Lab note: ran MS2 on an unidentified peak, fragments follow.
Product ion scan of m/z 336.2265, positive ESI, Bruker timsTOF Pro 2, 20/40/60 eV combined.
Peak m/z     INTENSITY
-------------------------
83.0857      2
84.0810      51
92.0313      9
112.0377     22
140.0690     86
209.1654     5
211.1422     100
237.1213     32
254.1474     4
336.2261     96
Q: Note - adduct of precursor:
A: [M+H]+
Q: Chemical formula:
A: C16H28F3N3O
Q: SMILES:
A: CCN(CC1CCN(C(=O)NC2CCCCC2)C1)CC(F)(F)F
